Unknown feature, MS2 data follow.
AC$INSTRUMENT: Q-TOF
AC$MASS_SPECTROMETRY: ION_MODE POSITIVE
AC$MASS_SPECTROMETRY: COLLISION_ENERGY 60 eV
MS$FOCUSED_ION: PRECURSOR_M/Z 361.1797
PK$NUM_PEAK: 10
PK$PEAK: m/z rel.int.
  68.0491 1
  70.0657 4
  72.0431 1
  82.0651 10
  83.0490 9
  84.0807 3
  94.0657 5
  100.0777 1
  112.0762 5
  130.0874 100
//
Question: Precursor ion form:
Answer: [M+H]+
Question: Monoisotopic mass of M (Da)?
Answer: 360.1719
Question: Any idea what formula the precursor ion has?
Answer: C16H29N2O5S+
Question: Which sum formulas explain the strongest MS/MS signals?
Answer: 130.0874 C6H12NO2+; 112.0762 C6H10NO+; 94.0657 C6H8N+; 83.0490 C5H7O+; 82.0651 C5H8N+; 70.0657 C4H8N+
Question: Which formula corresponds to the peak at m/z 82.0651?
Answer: C5H8N+
Question: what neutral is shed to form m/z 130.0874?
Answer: C10H17NO3S
Question: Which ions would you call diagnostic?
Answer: 70.0657 = pyrrolinium (proline/pyrrolidine immonium)
Question: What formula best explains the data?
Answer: C16H28N2O5S
Question: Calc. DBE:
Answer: 4
Question: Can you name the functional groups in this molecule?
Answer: amide; alcohol; tertiary amine; pyrrolidine
Question: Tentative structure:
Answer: O=C(CN1CC(O)CC1CO)N(C1CCCC1)C1CCS(=O)(=O)C1
Question: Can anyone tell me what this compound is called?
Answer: N-cyclopentyl-N-(1,1-dioxo-1lambda6-thiolan-3-yl)-2-[4-hydroxy-2-(hydroxymethyl)pyrrolidin-1-yl]acetamide
